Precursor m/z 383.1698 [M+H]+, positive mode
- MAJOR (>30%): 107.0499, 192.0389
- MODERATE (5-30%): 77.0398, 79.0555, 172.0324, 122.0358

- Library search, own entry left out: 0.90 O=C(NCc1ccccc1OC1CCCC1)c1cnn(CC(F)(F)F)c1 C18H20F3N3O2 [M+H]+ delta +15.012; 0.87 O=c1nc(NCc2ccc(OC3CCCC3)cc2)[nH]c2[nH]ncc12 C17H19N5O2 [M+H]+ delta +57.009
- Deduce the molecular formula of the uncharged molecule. C18H21F3N4O2
- What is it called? 1-{[2-(cyclopentyloxy)phenyl]methyl}-3-[1-(2,2,2-trifluoroethyl)-1H-pyrazol-3-yl]urea
- Putative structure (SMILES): O=C(NCc1ccccc1OC1CCCC1)Nc1ccn(CC(F)(F)F)n1
- Which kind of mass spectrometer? Bruker timsTOF Pro 2
- Which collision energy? 60 eV
- Collision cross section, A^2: 187.7
